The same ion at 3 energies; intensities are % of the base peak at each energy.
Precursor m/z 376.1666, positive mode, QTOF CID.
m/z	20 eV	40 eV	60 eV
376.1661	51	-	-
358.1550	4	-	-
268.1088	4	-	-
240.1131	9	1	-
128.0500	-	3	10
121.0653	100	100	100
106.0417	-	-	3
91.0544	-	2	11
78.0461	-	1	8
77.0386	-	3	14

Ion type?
[M+H]+
Major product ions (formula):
121.0653 C8H9O+; 91.0544 C7H7+; 77.0386 C6H5+
What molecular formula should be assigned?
C22H21N3O3
Translate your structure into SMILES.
COc1ccc(CN2CCC(NC(=O)c3nccc4ccccc34)C2=O)cc1
What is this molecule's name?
N-{1-[(4-methoxyphenyl)methyl]-2-oxopyrrolidin-3-yl}isoquinoline-1-carboxamide
